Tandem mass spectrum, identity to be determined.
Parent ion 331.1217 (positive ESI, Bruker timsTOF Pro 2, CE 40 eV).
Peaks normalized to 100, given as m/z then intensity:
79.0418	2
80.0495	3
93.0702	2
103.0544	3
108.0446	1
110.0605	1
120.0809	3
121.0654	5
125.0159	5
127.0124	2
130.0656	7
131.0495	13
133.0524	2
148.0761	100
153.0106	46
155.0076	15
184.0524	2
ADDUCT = [M+H]+
PRECURSOR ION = C18H20ClN2O2+
FORMULA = C18H19ClN2O2
GROUPS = amide; benzene ring; pyridine; aryl chloride
SMILES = c1(C2OCCC2N(C)C(=O)c2ccc(C)cc2Cl)cccnc1
